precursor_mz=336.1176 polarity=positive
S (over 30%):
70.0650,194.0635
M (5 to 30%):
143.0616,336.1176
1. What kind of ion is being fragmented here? [M+H]+
2. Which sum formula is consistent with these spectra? C16H18FN3O2S
3. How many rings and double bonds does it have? 9
4. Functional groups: amide; pyrrolidine; thiophene; pyrimidine; aryl fluoride
5. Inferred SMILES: CCc1ncnc(OC2CCN(C(=O)Cc3ccsc3)C2)c1F
6. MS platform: Orbitrap ID-X
7. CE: NCE 20%
